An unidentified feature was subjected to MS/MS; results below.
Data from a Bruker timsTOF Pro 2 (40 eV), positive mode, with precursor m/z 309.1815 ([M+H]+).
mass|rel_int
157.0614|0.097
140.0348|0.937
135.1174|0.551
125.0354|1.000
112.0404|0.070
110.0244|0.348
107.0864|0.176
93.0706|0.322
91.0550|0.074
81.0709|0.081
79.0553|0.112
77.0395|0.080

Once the [M+H]+ adduct is accounted for, M = 309.1815 - 1.0073 = 308.1742 Da.
With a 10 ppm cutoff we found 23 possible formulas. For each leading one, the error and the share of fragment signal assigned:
C16H24N2O4 +2.0 ppm, 100%
C14H26F2N2OS +2.7 ppm, 59%
C10H25N6O3P +5.3 ppm, 37%
C9H21FN8O3 +7.0 ppm, 37%
C11H22F2N6O2 -9.8 ppm, 37%
C16H24N2O4 explains m/z 125.0354 as C5H5N2O2+, a fragment for which C14H26F2N2OS has no subformula.
C16H24N2O4 explains the most fragment signal, so it is taken as the formula (+2.0 ppm, 6 rings plus double bonds).
Assigned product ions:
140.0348 C6H6NO3+, loss of C10H19NO
135.1174 C10H15+, loss of C6H10N2O4
125.0354 C5H5N2O2+, loss of C11H20O2
110.0244 C5H4NO2+, loss of C11H21NO2
107.0864 C8H11+, loss of C8H14N2O4
93.0706 C7H9+, loss of C9H16N2O4
79.0553 C6H7+, loss of C10H18N2O4
Each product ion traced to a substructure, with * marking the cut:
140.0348 *Cc1ocnc1C(=O)OC
110.0244 *Cc1ocnc1C(*)=O
Solution: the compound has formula C16H24N2O4 and SMILES COC(=O)c1ncoc1CNC(=O)CCCC1CCCCC1.
